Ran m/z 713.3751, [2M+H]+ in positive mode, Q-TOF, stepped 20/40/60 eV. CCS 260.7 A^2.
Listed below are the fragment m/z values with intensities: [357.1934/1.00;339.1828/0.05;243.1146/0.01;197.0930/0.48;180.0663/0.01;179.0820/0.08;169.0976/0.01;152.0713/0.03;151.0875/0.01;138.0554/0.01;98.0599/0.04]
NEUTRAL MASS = 356.1848
FORMULA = C19H24N4O3
PRECURSOR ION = C38H49N8O6+
SMILES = CC(C)c1ccc(-c2noc(CCC(=O)NC3CCC(=O)NC3)n2)cc1
